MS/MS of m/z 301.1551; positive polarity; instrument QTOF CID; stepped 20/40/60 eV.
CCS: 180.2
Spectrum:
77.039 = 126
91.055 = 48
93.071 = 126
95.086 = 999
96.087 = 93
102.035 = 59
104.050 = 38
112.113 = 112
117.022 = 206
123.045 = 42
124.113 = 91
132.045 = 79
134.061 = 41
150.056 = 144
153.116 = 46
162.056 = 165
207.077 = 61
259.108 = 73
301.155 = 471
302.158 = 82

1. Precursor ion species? [M+H]+
2. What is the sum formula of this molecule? C17H20N2O3
3. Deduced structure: COc1cc(OCC(=O)NC(C2CC2)C2CC2)ccc1C#N
